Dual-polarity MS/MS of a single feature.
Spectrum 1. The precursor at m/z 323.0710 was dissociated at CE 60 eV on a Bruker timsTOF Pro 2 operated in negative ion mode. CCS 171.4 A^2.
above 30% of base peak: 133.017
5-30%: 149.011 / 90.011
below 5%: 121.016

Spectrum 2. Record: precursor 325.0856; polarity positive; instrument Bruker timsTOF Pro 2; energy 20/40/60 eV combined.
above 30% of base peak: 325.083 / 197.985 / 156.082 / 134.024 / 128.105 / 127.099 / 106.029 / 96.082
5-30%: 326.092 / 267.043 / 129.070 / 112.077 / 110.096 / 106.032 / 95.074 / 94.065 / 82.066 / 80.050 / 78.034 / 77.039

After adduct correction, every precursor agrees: 324.0783 from 323.0710 as [M-H]-, 324.0783 from 325.0856 as [M+H]+.
1. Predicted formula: C14H16N2O5S
2. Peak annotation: from the [M-H]- precursor, 133.017 C7H3NO2-
3. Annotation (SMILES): c1cc2[nH]c(=O)oc2cc1S(=O)(=O)N1CCOCC1C1CC1
4. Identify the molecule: 6-[(3-cyclopropylmorpholin-4-yl)sulfonyl]-2,3-dihydro-1,3-benzoxazol-2-one
